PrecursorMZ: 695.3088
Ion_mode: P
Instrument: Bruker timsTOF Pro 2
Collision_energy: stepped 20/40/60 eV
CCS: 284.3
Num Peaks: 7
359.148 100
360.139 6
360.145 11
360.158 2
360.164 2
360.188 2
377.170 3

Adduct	[2M+Na]+
Formula	C19H20N4O2
